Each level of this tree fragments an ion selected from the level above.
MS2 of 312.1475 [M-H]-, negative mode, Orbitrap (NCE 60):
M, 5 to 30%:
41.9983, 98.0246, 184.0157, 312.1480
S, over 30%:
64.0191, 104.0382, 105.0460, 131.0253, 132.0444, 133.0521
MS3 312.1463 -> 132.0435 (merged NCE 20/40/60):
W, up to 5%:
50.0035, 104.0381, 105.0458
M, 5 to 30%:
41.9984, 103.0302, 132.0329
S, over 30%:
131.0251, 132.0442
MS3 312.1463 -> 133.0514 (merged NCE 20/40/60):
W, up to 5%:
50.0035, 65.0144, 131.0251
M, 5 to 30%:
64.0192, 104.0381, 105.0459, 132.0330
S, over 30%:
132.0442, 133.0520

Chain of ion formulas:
C16H18N5O2- -(C10H14NO2)-> C6H4N4-
C16H18N5O2- -(C10H13NO2)-> C6H5N4-
formula	C16H19N5O2
smiles	O=C(Nc1ccc2n[nH]nc2c1)C1CC(=O)N(C2CCCC2)C1
